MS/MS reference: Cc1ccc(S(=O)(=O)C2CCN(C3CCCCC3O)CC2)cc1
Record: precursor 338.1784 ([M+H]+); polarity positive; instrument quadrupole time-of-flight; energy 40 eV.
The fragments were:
{79.055/9,81.070/21,84.081/49,110.097/14,122.097/9,124.113/33,128.108/10,150.128/22,164.144/100,182.155/59,320.168/51,338.179/12}
